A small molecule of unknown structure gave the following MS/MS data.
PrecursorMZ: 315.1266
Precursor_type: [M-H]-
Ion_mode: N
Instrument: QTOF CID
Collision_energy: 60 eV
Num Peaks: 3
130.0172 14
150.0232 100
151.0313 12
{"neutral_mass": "316.1336", "precursor_ion": "C16H16FN4O2-", "fragments": "151.0313 C7H4FN2O-; 150.0232 C7H3FN2O-; 130.0172 C7H2N2O-", "formula": "C16H17FN4O2", "rdbe": "10", "groups": "benzene ring; imidazole; aryl fluoride", "name": "N-[(2S,3S)-2-(1-ethyl-1H-imidazol-2-yl)oxolan-3-yl]-5-fluoro-1,3-benzoxazol-2-amine", "smiles": "CCn1ccnc1C1OCCC1Nc1nc2cc(F)ccc2o1"}
